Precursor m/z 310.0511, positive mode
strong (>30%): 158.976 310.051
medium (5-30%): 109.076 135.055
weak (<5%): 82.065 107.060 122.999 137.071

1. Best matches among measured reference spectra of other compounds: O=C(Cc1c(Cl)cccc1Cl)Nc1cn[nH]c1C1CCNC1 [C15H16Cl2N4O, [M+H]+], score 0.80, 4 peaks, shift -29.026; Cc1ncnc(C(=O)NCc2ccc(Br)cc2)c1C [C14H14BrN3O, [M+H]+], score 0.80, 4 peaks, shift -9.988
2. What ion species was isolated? [M+H]+
3. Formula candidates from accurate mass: C14H13Cl2N3O (+0.8 ppm), C11H9FN5O3P (+3.6 ppm), C12H8F5NO3 (+4.5 ppm); 37 CHNOPSFCl formulas within 5 ppm
4. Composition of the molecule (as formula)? C14H13Cl2N3O
5. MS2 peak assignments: 158.976 C7H5Cl2+, 135.055 C7H7N2O+, 122.999 C7H4Cl+, 109.076 C6H9N2+, 107.060 C6H7N2+
6. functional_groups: amide; benzene ring; pyrimidine; aryl chloride
7. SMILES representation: Cc1ncnc(C(=O)NCc2ccc(Cl)cc2Cl)c1C
8. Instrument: Orbitrap ID-X
9. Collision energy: NCE 20/30/60 merged
